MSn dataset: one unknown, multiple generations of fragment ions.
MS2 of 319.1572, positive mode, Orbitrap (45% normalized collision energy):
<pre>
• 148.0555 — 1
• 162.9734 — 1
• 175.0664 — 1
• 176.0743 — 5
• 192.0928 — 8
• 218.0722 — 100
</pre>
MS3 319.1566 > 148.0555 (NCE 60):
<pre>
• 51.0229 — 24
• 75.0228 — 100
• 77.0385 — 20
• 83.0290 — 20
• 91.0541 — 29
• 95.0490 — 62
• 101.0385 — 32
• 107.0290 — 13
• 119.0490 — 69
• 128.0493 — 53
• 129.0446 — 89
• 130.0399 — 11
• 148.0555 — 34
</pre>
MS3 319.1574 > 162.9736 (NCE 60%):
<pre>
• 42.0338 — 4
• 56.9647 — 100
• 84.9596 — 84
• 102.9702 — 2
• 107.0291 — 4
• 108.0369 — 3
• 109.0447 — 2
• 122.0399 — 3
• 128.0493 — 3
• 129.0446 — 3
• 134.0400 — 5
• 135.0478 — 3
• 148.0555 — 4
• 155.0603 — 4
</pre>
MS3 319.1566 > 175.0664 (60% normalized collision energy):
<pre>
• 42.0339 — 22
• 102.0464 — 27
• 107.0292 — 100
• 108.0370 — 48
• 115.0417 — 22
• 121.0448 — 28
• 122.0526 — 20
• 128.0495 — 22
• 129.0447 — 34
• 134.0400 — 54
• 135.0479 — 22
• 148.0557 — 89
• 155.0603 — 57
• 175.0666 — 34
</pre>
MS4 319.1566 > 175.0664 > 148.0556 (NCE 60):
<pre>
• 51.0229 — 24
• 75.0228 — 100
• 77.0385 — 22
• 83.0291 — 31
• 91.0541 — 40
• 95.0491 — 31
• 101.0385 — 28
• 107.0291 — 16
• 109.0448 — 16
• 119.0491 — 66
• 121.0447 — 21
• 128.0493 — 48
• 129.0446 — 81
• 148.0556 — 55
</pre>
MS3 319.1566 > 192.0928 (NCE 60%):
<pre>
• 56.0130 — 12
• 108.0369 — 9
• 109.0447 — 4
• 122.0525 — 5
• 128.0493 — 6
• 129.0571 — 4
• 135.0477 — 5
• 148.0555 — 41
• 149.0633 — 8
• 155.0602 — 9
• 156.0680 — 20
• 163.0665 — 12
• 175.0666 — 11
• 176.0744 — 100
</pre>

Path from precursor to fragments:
C16H20FN4O2+ -(C6H12N2O2)-> C10H8FN2+ -(CHN)-> C9H7FN+
C16H20FN4O2+ -(C6H9NO2)-> C10H11FN3+
How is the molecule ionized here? [M+H]+
Formula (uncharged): C16H19FN4O2
Best-matching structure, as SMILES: CC1(NC(=O)NCc2ccc(-n3ccnc3)c(F)c2)CCOC1
